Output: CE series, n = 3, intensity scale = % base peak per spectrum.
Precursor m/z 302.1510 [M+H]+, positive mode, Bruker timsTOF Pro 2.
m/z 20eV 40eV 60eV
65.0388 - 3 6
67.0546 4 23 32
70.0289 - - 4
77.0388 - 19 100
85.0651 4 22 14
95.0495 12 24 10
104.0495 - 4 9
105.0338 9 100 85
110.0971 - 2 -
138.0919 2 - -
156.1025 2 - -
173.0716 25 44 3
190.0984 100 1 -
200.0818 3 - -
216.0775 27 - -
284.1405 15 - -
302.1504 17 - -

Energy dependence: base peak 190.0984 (C10H12N3O+) at low CE -> 77.0388 (C6H5+) at high CE.
Which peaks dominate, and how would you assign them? 284.1405 C16H18N3O2+; 216.0775 C11H10N3O2+; 190.0984 C10H12N3O+; 173.0716 C10H9N2O+; 95.0495 C6H7O+; 85.0651 C5H9O+; 77.0388 C6H5+; 67.0546 C5H7+. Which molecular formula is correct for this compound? C16H19N3O3. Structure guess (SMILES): CC(NC(=O)C1(O)CCCC1)c1noc(-c2ccccc2)n1.
